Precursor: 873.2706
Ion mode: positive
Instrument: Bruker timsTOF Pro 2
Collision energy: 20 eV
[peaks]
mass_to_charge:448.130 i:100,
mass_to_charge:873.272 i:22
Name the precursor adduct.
[2M+Na]+
Which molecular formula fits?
C22H23N3O4S
Formula, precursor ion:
C44H46N6NaO8S2+
Unsaturation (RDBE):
13
